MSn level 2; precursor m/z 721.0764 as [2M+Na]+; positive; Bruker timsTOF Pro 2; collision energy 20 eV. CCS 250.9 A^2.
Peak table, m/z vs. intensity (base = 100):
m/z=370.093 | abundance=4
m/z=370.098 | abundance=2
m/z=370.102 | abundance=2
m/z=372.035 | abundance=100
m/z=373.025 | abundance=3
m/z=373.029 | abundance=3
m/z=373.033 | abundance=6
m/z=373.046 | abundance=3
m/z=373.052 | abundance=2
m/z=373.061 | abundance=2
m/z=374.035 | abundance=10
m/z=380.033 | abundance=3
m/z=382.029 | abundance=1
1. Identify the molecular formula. C16H15NO4S2
